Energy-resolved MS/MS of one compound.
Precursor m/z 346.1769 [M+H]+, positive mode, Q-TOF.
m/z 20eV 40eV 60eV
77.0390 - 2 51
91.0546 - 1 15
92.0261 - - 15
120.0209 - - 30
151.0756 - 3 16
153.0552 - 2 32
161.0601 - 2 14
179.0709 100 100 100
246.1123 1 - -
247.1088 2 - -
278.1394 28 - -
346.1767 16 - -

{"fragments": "278.1394 C15H20NO4+, 179.0709 C10H11O3+, 161.0601 C10H9O2+, 153.0552 C8H9O3+, 151.0756 C9H11O2+, 92.0261 C4H2N3+, 91.0546 C7H7+, 77.0390 C6H5+", "formula": "C18H23N3O4", "smiles": "COc1cc(CN2CC(OC)CC2c2ncc[nH]2)cc2c1OCCO2"}
